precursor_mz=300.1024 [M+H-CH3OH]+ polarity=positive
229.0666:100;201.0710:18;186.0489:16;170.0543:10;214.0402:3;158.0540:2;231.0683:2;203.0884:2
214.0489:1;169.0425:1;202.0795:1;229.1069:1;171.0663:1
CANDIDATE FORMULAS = C10H22FN3O6S (0.0 ppm), C14H23ClN3O2P (-0.9 ppm), C18H18FNO4 (-2.0 ppm), C12H24F2NO3PS (+9.3 ppm); 59 CHNOPSFCl formulas within 10 ppm
FORMULA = C18H18FNO4
SMILES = COC(=O)CCNC(=O)c1ccc(-c2ccc(OC)cc2)cc1F
NAME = methyl 3-({3-fluoro-4'-methoxy-[1,1'-biphenyl]-4-yl}formamido)propanoate
INSTRUMENT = Bruker timsTOF Pro 2
COLLISION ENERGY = 40 eV
CCS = 170.0
